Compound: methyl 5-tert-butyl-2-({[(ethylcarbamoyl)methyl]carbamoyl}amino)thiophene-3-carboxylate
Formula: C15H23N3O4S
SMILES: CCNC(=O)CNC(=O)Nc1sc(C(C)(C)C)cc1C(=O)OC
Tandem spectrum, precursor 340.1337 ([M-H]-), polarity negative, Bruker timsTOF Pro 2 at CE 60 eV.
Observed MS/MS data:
127.051, 18.5 "C5H7N2O2-"; 150.002, 25.6; 164.018, 100.0; 165.025, 63.9; 180.049, 39.3 "C9H10NOS-"
